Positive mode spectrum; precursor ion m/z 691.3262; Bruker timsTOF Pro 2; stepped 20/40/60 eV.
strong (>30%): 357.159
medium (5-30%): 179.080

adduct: [2M+Na]+
formula: C21H22N2O2
fragments: 179.080 C7H12N2NaO2+
smiles: CC(=O)NCC(=O)NCC1CC2c3ccccc3C1c1ccccc12
